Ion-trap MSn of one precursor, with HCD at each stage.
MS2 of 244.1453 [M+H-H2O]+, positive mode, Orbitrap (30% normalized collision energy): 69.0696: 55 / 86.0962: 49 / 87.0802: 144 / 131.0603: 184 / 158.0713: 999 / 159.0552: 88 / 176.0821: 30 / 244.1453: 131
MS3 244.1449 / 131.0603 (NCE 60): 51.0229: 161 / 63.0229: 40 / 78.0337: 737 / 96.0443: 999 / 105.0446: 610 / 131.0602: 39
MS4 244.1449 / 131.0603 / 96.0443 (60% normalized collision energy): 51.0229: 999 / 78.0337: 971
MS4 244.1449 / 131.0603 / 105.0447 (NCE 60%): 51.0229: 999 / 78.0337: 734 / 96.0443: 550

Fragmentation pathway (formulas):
C14H18N3O+, minus C6H11NO gives C8H7N2+, minus C2H2 gives C6H5N2+
Formula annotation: C14H19N3O2
Connectivity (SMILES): CC(O)C(C)(C)NC(=O)Cc1cn2ccccc2n1
